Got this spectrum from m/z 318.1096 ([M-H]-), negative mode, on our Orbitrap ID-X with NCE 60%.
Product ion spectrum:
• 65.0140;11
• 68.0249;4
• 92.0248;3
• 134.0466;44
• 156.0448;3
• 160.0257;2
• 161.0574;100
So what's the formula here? C16H13N7O. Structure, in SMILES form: O=C(Cn1ccc2ccccc21)Nc1cc(-n2cncn2)ncn1.
